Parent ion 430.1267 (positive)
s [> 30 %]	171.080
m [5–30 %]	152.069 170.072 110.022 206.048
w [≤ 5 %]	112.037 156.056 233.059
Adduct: [M+H]+
Candidate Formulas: C10H26ClFN5O8P (+0.6 ppm), C18H19ClF3N5O2 (+3.5 ppm), C14H17F6N7S (+5.6 ppm); 220 CHNOPSFCl formulas within 10 ppm
Formula: C18H19ClF3N5O2
Fragments: 170.072 C10H8N3+, 152.069 C6H9F3N+, 112.037 C3H5F3N+, 110.022 C3H3F3N+
Smiles: Cc1cc(C)n(-c2ccc(Cl)c(C(=O)NC3CCCN(CC(F)(F)F)C3=O)n2)n1
Instrument: Bruker timsTOF Pro 2
Collision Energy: 60 eV
